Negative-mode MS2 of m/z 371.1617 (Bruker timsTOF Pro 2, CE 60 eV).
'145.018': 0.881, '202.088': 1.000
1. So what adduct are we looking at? [M-H]-
2. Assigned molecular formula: C20H24N2O5
3. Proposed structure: CCCCN1C(=O)c2ccc(C(=O)N3CC(C(=O)O)CCC3C)cc2C1=O
